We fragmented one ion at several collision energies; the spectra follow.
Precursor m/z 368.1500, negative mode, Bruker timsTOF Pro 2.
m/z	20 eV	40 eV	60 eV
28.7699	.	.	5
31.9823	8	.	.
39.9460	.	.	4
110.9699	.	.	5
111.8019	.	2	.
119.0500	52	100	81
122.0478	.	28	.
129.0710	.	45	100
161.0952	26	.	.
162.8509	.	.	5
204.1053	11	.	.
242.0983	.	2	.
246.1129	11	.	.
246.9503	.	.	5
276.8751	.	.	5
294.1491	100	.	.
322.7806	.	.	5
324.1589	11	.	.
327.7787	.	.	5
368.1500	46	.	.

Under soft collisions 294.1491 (C19H20NO2-) leads; under hard collisions 129.0710 (C10H9-) leads.
1. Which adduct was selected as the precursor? [M-H]-
2. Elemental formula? C21H23NO5
3. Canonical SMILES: COc1ccc(CNC(=O)C2(c3ccccc3)CCOCC2)cc1C(=O)O
4. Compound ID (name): 2-methoxy-5-{[(4-phenyloxan-4-yl)formamido]methyl}benzoic acid
